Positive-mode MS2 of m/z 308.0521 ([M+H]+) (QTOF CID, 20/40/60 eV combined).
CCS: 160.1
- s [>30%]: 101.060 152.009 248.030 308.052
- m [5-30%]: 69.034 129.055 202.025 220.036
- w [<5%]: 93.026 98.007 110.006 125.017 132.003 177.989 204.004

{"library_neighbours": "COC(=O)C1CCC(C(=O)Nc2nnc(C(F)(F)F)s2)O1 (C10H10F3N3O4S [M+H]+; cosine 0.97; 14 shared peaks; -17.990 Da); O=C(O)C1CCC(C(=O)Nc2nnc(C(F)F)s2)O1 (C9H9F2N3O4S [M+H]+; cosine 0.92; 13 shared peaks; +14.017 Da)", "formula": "C10H11F2N3O4S", "groups": "ester; amide; methoxy", "smiles": "COC(=O)C1CCC(C(=O)Nc2nnc(C(F)F)s2)O1"}
